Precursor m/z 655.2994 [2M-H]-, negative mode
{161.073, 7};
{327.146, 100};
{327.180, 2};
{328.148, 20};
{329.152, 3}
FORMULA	C17H20N4O3
PRECURSOR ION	C34H39N8O6-
RDBE	10
NAME	4-[4-(4-methoxypyridin-2-yl)piperazine-1-carbonyl]-6-methylpyridin-2-ol
SMILES	COc1ccnc(N2CCN(C(=O)c3cc(C)nc(O)c3)CC2)c1
INSTRUMENT	Bruker timsTOF Pro 2
COLLISION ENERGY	40 eV
